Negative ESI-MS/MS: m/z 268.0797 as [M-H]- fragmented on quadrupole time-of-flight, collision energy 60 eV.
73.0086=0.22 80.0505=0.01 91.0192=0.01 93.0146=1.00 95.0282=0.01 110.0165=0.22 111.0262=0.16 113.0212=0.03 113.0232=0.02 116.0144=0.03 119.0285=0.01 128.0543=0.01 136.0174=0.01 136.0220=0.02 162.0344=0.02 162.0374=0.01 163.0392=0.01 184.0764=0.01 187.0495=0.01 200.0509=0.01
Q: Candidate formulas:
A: C13H13F2NO3 (+2.3 ppm), C11H15F4NS (+3.1 ppm), C7H14F2N5O2P (+6.2 ppm), C16H12FNO2 (+6.6 ppm); 22 CHNOPSFCl formulas within 10 ppm
Q: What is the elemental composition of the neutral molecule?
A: C13H13F2NO3
Q: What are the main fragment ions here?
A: 116.0144 C7H2NO-, 113.0212 C6H3F2-, 93.0146 C6H2F-, 73.0086 C6H-
Q: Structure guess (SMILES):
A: C1(C)(C(=O)O)CCCN1C(=O)c1ccc(F)cc1F
